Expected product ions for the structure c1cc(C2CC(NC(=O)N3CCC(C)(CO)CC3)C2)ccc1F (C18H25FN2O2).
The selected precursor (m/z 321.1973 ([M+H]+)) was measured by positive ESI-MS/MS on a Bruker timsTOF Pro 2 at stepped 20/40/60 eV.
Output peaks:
(70.066,7)
(83.086,6)
(109.046,19)
(112.113,19)
(129.071,2)
(130.123,100)
(134.053,3)
(149.077,8)
(156.103,9)
(321.198,45)
